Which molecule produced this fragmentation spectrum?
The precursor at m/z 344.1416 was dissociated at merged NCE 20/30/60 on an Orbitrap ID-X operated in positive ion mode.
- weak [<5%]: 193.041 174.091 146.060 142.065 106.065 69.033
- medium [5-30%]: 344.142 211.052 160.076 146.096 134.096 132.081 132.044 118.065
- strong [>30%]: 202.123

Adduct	[M+H]+
Formula	C20H22ClNO2
Smiles	Cc1cc(Cl)ccc1OCCCC(=O)N1CCCc2ccccc21
